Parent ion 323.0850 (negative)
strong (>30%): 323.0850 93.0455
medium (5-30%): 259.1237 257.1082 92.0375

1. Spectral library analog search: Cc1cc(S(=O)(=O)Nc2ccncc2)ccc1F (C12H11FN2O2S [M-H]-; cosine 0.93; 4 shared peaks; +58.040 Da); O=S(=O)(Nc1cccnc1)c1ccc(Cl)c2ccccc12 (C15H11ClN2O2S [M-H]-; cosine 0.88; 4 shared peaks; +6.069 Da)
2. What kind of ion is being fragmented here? [M-H]-
3. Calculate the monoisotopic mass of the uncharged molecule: 324.0932
4. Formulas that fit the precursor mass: C15H14F2N2O4 (+0.3 ppm), C20H17ClO2 (+1.8 ppm), C18H16N2O2S (-3.0 ppm), C15H18Cl2N4 (+4.4 ppm); 37 CHNOPSFCl formulas within 5 ppm
5. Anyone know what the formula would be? C18H16N2O2S
6. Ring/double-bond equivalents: 12
7. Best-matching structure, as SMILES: Cc1ccc(-c2ccc(S(=O)(=O)Nc3cccnc3)cc2)cc1
8. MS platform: Orbitrap ID-X
9. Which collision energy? NCE 20/60 merged
